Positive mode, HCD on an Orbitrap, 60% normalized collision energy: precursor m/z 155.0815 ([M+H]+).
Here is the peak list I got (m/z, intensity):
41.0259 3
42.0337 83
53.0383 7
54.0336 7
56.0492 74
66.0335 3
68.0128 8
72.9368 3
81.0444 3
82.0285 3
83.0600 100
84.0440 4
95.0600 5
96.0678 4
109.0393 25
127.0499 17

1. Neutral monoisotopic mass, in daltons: 154.0742
2. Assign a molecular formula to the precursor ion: C7H11N2O2+
3. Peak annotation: 127.0499 C5H7N2O2+, 109.0393 C5H5N2O+, 96.0678 C5H8N2+, 95.0600 C5H7N2+, 83.0600 C4H7N2+
4. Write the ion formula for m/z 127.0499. C5H7N2O2+
5. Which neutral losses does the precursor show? C2H4 (ethylene) to 127.0499
6. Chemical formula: C7H10N2O2
7. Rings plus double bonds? 4
8. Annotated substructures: carboxylic acid; pyrazole
9. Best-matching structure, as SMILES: CCn1cc(C(=O)O)c(C)n1
